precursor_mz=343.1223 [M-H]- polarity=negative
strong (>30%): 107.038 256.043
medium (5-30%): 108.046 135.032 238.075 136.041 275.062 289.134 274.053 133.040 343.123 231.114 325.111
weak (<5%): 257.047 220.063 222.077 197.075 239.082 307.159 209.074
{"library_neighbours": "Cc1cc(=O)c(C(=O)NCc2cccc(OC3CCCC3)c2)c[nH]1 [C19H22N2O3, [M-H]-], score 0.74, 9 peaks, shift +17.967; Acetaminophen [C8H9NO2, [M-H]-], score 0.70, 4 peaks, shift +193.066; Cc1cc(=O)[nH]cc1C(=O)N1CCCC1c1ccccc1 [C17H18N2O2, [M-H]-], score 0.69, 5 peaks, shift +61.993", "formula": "C19H21ClN2O2", "groups": "amide, benzene ring, pyridine, aryl chloride", "smiles": "Cc1cc(=O)c(C(=O)N(Cc2ccccc2Cl)C2CCCC2)c[nH]1", "name": "N-[(2-chlorophenyl)methyl]-N-cyclopentyl-6-methyl-4-oxo-1,4-dihydropyridine-3-carboxamide", "instrument": "Bruker timsTOF Pro 2", "collision_energy": "40 eV", "ccs": "184.7"}
